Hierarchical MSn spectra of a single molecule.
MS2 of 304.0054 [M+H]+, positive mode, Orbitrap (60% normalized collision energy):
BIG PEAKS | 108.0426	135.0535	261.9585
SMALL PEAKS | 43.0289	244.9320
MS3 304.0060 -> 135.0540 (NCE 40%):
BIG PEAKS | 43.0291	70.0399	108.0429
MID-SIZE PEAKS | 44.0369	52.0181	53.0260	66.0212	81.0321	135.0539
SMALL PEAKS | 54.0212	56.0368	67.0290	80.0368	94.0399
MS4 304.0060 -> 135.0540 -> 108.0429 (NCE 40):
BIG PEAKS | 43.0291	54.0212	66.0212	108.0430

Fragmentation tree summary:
C8H11IN5+ -(C3H6I)-> C5H5N5+ -(CHN)-> C4H4N4+
Formula: C8H10IN5
Smiles: CC(C)n1nc(I)c2c(N)ncnc21
Name: 3-iodo-1-isopropyl-1H-pyrazolo[3,4-d]pyrimidin-4-amine
